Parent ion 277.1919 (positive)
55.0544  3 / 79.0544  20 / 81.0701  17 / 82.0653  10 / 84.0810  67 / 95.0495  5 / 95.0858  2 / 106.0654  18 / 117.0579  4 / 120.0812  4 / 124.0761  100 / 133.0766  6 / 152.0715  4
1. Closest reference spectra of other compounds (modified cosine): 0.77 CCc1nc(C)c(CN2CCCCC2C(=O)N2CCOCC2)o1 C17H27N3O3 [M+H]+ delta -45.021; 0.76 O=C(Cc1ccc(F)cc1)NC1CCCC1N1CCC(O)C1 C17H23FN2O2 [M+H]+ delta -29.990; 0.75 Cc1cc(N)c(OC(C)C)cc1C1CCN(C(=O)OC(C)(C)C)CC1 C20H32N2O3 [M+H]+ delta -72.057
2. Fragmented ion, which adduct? [M+H]+
3. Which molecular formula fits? C16H24N2O2
4. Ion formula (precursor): C16H25N2O2+
5. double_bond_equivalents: 6
6. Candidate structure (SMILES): CCOC1CCCCC1NC(=O)c1ncc(C)cc1C
7. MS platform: Orbitrap ID-X
8. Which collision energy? 60% (normalized)
